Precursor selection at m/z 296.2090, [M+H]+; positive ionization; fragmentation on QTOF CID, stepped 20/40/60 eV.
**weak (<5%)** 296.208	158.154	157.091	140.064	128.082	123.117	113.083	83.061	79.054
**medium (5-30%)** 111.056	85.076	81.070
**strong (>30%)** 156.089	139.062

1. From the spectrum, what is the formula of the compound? C14H25N5O2
2. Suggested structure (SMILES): Cc1c(NC(=O)NC(C)(CO)C2CCCCC2)nnn1C
